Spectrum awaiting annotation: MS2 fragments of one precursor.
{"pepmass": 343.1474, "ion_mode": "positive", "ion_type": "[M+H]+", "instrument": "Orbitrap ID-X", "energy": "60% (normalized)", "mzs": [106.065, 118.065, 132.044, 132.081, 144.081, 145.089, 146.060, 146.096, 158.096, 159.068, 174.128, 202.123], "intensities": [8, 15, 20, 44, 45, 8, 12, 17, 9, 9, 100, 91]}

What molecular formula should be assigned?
C19H22N2O2S
Annotated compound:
2-(2-OXO-2,3,4,5-TETRAHYDRO-1H-1-BENZAZEPIN-1-YL)-N-[(THIOPHEN-2-YL)METHYL]BUTANAMIDE
Identify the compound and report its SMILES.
CCC(C(=O)NCc1cccs1)N1C(=O)CCCc2ccccc21
